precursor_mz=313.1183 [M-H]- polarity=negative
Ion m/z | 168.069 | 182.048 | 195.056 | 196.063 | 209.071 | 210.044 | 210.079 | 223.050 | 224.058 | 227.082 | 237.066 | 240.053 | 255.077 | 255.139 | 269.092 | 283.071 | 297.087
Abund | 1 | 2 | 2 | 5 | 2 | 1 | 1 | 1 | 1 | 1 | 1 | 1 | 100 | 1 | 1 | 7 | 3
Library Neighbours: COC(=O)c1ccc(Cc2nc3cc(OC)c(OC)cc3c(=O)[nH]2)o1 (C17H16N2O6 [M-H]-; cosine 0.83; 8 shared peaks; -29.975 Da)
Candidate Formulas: C11H27N2O2PS2 (+1.3 ppm), C9H22N4O6S (-1.4 ppm), C17H18N2O4 (-3.4 ppm), C17H24ClFS (-4.9 ppm); 23 CHNOPSFCl formulas within 5 ppm
Formula: C17H18N2O4
Fragments: 283.071 C15H11N2O4-; 255.077 C14H11N2O3-
Class: Pyridoindoles
Smiles: CCc1c(C(=O)OC)ncc2[nH]c3cc(OC)c(OC)cc3c12
Name: DMCM
Instrument: Orbitrap ID-X
Collision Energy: NCE 60%
